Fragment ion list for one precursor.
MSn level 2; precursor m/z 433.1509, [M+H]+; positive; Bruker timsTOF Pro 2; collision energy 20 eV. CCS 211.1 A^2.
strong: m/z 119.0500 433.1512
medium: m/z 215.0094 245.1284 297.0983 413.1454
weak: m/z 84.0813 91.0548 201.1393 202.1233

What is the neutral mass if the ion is [M+H]+? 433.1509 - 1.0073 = 432.1436 Da.
226 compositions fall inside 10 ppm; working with C21H22F2N4O2S (+1.1 ppm; RDBE 12).
Taking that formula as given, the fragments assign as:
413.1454 C21H22FN4O2S+, loss of hydrogen fluoride (FH)
297.0983 C13H15F2N4S+, loss of C8H8O2
245.1284 C14H17N2O2+, loss of C7H6F2N2S
215.0094 C8H5F2N2OS+, loss of C13H18N2O
The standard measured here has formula C21H22F2N4O2S and structure c12cc(C(=O)NC3CCN(C(=O)c4ccc(C)cc4)CC3)sc1n(C)nc2C(F)F.
Exact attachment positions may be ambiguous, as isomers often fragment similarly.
